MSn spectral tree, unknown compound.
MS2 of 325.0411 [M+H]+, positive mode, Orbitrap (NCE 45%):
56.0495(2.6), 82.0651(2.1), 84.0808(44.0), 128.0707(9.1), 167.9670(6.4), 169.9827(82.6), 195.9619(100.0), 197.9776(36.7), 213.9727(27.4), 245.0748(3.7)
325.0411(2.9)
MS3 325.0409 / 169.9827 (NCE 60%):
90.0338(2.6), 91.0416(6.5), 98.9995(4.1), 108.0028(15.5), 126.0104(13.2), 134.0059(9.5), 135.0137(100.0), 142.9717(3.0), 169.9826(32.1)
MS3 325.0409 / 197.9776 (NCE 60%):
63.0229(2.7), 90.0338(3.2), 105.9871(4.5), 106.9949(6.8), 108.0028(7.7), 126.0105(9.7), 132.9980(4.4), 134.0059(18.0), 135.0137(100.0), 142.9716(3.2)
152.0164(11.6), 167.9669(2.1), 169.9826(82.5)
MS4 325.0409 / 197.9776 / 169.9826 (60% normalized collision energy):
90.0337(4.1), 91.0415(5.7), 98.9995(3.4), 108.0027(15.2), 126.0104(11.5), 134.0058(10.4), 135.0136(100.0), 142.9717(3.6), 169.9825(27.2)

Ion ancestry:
C14H14ClN2O3S+, minus C7H9NO3 gives C7H5ClNS+
C14H14ClN2O3S+, minus C6H9NO2 gives C8H5ClNOS+, minus CO gives C7H5ClNS+
Question: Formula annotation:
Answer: C14H13ClN2O3S
Question: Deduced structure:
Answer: O=C(O)C1CCCCN1C(=O)c1sc2ncccc2c1Cl
